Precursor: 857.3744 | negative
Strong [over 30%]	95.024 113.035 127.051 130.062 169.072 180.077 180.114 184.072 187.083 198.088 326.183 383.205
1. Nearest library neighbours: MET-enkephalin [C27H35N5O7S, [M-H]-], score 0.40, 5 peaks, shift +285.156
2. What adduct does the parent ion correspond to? [M-H]-
3. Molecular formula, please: C33H54N12O15
4. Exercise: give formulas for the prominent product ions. 198.088 C8H12N3O3-; 180.077 C8H10N3O2-; 127.051 C5H7N2O2-
5. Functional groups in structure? carboxylic acid, amide, lactam, alcohol, primary amine
6. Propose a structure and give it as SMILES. CC(NC(=O)C1CCC(=O)N1)C(=O)NC(CCCCN)C(=O)NC(CO)C(=O)NC(CCC(N)=O)C(=O)NCC(=O)NCC(=O)NC(CO)C(=O)NC(CC(N)=O)C(=O)O
7. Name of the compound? Nonathymulin
8. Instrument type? Orbitrap ID-X
9. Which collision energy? merged NCE 20/45/60
